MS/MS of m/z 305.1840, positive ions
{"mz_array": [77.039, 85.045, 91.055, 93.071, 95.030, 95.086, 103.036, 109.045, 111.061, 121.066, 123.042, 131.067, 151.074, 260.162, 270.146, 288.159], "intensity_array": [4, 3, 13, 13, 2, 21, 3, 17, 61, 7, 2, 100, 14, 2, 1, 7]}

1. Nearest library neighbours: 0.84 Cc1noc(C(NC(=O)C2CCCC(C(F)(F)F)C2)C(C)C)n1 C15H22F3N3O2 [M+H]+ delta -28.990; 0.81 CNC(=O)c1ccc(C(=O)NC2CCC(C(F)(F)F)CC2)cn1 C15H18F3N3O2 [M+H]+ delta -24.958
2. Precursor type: [M+H]+
3. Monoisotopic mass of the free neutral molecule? 304.1762
4. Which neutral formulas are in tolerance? C10H21FN8O2 (-1.4 ppm), C15H23F3N2O (+1.6 ppm), C12H24F4N2O2 (-2.2 ppm), C15H26F2N2S (-5.8 ppm), C17H24N2O3 (-6.5 ppm); 15 CHNOPSFCl formulas within 10 ppm
5. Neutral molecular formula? C15H23F3N2O
6. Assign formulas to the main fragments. 131.067 C7H9F2+, 111.061 C7H8F+, 95.086 C7H11+
7. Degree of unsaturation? 4
8. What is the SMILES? NC1CC2CC(C(=O)NCC3(C(F)(F)F)CCCC3)CC12
9. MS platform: Bruker timsTOF Pro 2
10. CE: 40 eV
11. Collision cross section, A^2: 174.5
